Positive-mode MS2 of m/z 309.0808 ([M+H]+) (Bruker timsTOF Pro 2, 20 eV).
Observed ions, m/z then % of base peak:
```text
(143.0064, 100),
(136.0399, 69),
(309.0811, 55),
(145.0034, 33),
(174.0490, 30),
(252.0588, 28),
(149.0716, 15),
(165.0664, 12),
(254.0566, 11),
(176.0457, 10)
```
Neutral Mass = 308.0728
Formula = C15H14ClFN2O2
Precursor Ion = C15H15ClFN2O2+
Rdbe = 9
Groups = amide; benzene ring; pyridine; aryl fluoride; aryl chloride
Smiles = O=C(c1c[nH]c(C)cc1=O)N(C)Cc1ccc(Cl)c(F)c1
